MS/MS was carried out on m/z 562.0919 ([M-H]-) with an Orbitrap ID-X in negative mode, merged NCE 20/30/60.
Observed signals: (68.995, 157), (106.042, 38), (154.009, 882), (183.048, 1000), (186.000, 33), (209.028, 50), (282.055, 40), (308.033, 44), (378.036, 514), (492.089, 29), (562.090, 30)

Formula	C25H20F7NO4S
Smiles	c1cc(-c2ccc(C(O)(C(F)(F)F)C(F)(F)F)cc2F)ccc1NC(=O)Cc1ccc(S(=O)(=O)CC)cc1
